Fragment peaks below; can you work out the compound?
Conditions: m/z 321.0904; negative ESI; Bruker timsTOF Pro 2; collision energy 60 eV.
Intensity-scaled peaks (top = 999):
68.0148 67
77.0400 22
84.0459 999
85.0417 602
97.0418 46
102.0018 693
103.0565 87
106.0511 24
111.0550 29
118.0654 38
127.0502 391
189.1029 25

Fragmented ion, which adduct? [M-H]-. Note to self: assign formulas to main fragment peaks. 102.0018 C3H4NOS-; 85.0417 C3H5N2O-; 84.0459 C4H6NO-. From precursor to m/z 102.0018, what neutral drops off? C12H13NO3. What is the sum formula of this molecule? C15H18N2O4S. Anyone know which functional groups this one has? carboxylic acid, amide, thioether, benzene ring. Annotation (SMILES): CC(=O)N1CSCC1C(=O)NC(CC(=O)O)c1ccccc1.
